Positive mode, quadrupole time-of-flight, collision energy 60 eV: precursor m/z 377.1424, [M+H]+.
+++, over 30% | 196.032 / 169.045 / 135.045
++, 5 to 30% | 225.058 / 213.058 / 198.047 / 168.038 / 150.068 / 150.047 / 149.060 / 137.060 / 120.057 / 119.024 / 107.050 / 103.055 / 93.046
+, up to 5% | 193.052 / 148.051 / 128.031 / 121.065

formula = C18H18F2N4O3
groups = amide; methoxy; benzene ring; pyridine
name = 3-(difluoromethyl)-N-[2-(3,4-dimethoxyphenyl)ethyl]-[1,2,4]triazolo[4,3-a]pyridine-6-carboxamide
smiles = C(F)(F)c1nnc2ccc(C(=O)NCCc3ccc(OC)c(OC)c3)cn12
